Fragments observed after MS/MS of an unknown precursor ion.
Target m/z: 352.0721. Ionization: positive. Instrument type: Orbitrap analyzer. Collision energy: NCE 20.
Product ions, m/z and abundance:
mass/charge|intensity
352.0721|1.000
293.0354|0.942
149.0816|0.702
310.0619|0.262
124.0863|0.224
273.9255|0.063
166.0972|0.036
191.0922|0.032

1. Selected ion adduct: [M+H]+
2. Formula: C15H15Cl2N5O
3. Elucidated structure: Clc1cc(Cl)ccc1NC(=NC(C)=O)Nc1nc(C)cc(C)n1
